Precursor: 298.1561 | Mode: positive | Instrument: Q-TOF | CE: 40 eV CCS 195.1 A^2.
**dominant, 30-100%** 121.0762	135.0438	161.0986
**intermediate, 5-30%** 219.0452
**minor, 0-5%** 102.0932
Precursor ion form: [M+H]+. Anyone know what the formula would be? C17H19N3O2. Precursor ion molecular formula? C17H20N3O2+. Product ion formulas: 121.0762 C7H9N2+. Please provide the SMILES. O=C(O)c1ccc(CN2CCN(c3ccccn3)CC2)cc1.
